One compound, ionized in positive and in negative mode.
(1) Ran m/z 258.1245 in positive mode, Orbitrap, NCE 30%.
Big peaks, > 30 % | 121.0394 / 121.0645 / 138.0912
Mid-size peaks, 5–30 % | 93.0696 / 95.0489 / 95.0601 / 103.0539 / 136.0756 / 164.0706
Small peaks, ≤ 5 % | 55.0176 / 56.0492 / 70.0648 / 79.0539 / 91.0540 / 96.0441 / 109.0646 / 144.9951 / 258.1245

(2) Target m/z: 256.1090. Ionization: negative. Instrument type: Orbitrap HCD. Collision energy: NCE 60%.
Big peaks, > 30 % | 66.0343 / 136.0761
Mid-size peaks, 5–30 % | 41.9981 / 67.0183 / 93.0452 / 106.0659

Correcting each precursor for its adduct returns 257.1172 from 258.1245 as [M+H]+; 257.1163 from 256.1090 as [M-H]-.
From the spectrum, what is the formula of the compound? C14H15N3O2
Product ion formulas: from the [M+H]+ precursor, 138.0912 C8H12NO+; 121.0645 C8H9O+; 121.0394 C6H5N2O+; 103.0539 C8H7+; 95.0601 C5H7N2+
Annotated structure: O=C(Nc1ccncc1)N1CCCC1c1ccco1
Proposed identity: 2-(furan-2-yl)-N-(pyridin-4-yl)pyrrolidine-1-carboxamide
